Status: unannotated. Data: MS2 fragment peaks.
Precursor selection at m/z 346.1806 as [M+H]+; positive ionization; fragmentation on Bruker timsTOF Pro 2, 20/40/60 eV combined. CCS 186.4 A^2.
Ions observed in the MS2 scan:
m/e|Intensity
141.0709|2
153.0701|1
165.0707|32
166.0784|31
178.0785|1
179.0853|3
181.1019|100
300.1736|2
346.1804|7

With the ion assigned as [M+H]+, the free molecule has mass 346.1806 - 1.0073 = 345.1733.
Accurate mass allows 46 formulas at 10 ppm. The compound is C23H23NO2 (+1.3 ppm, 13 rings plus double bonds).
Breaking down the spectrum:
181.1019 C14H13+, loss of C9H11NO2
179.0853 C14H11+, loss of C9H13NO2
166.0784 C13H10+, loss of C10H14NO2
165.0707 C13H9+, loss of C10H15NO2
Fragment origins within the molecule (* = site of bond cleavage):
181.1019 *Cc1cccc(-c2ccc(C)cc2)c1
179.0853 *Cc1cccc(-c2ccc(C)cc2)c1
166.0784 *c1cccc(-c2ccc(C)cc2)c1
165.0707 *c1cccc(-c2ccc(C)cc2)c1
Conclusion: 2-[({4'-methyl-[1,1'-biphenyl]-3-yl}methyl)amino]-3-phenylpropanoic acid, C23H23NO2, Cc1ccc(-c2cccc(CNC(Cc3ccccc3)C(=O)O)c2)cc1.
